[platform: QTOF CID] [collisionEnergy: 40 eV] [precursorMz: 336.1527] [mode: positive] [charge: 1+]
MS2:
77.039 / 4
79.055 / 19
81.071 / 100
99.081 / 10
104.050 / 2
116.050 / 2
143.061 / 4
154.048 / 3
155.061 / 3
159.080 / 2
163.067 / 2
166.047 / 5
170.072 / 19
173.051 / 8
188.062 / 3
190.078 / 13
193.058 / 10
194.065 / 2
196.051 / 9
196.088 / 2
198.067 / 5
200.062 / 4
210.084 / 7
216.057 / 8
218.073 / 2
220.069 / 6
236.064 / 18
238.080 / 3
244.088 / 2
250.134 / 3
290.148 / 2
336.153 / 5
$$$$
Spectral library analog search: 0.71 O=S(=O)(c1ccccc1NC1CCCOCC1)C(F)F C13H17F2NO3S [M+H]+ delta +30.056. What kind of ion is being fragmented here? [M+H]+. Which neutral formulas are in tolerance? C11H25Cl2F2N5 (-0.3 ppm), C12H25N5O2S2 (+1.4 ppm), C17H19F2N3O2 (+2.7 ppm), C22H22ClN (+4.0 ppm), C10H24F3N5S2 (+8.7 ppm); 45 CHNOPSFCl formulas within 10 ppm. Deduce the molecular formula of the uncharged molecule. C17H19F2N3O2. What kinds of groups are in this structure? amide; benzene ring; pyrazole. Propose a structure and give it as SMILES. CCC1CCC(C(=O)Nc2cnn(-c3ccccc3)c2C(F)F)O1. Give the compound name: N-[5-(difluoromethyl)-1-phenyl-1H-pyrazol-4-yl]-5-ethyloxolane-2-carboxamide.
